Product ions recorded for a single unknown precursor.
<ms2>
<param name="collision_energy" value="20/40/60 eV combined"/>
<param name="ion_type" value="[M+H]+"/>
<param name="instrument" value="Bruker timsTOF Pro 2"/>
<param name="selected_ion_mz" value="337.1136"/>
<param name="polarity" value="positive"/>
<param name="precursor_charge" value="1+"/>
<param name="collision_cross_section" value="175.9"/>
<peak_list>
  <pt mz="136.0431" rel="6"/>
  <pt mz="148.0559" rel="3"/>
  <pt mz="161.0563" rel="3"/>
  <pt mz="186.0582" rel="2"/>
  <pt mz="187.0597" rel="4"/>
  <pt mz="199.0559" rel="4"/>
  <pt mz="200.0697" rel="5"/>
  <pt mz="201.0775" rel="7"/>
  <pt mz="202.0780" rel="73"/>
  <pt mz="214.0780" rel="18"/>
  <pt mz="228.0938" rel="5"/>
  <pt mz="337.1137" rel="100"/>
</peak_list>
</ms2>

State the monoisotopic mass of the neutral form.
336.1056
Q: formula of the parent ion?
C15H18FN4O2S+
Main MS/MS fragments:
214.0780 C12H9FN3+, 202.0780 C11H9FN3+, 136.0431 C4H10NO2S+
Annotate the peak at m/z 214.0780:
C12H9FN3+
Assign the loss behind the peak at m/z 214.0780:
C3H9NO2S
Which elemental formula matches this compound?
C15H17FN4O2S
What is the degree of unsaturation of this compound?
9
Functional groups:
aniline nitrogen, nitrile, sulfonamide, benzene ring, pyridine, aryl fluoride
Enter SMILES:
CCS(=O)(=O)NCCNc1c(C#N)cnc2c(C)cc(F)cc12
